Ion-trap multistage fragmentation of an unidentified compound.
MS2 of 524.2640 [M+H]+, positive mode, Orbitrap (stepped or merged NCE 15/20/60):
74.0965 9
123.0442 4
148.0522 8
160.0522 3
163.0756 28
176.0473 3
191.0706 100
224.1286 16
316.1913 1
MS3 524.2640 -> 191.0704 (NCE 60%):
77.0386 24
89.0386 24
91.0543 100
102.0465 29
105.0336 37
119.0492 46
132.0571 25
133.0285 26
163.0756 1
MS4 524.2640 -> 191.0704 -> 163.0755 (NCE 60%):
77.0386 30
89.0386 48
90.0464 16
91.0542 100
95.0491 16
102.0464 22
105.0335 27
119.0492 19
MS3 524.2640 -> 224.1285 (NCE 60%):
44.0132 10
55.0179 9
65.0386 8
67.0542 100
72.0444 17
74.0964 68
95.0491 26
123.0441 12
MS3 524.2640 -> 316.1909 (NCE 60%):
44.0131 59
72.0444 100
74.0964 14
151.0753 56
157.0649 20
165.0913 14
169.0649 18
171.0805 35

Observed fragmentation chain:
C30H38NO7+ -(C19H27NO4)-> C11H11O3+ -(CO)-> C10H11O2+
C30H38NO7+ -(C18H20O4)-> C12H18NO3+
C30H38NO7+ -(C11H12O4)-> C19H26NO3+
1. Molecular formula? C30H37NO7
2. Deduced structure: CCN(CC)C(=O)CC(C)(C(=O)C=Cc1ccc(OC)c(OC)c1)C(=O)C=Cc1ccc(OC)c(OC)c1
3. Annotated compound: TML-6
